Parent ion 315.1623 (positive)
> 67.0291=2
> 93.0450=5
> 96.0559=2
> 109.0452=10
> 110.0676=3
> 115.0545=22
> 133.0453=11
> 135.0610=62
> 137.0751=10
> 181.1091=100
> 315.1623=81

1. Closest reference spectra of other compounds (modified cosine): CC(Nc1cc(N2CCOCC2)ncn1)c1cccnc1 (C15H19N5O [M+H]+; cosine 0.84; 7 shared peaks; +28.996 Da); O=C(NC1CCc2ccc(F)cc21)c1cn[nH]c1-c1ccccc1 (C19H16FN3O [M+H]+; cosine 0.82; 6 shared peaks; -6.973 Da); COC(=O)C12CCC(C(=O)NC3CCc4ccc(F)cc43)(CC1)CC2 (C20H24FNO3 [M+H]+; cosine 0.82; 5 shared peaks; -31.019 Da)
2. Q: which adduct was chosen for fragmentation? [M+H]+
3. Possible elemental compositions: C11H27ClN4O2S (+2.2 ppm), C17H19FN4O (+2.3 ppm), C11H21F3N4O3 (-4.9 ppm), C14H29ClFO2P (-8.8 ppm); 35 CHNOPSFCl formulas within 10 ppm
4. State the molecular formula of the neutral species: C17H19FN4O
5. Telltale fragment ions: 109.0452 = fluorobenzyl
6. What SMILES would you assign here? C1CN(c2cc(NC3CCc4c(F)cccc43)ncn2)CCO1
7. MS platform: Bruker timsTOF Pro 2
8. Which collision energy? 20/40/60 eV combined
9. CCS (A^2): 176.7
